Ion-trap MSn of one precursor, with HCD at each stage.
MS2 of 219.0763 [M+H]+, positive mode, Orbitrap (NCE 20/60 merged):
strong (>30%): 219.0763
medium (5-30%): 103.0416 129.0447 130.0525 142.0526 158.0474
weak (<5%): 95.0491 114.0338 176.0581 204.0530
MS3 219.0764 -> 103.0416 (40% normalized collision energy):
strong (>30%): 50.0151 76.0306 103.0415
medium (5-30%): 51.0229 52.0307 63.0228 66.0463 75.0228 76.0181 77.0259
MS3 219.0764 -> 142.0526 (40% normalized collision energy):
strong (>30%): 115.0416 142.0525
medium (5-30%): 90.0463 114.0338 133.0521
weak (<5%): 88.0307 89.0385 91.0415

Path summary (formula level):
C11H11N2O3+ -(C2H5O3)-> C9H6N2+
Formula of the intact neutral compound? C11H10N2O3. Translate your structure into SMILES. COc1cccc(-n2ccc(C(=O)O)n2)c1.
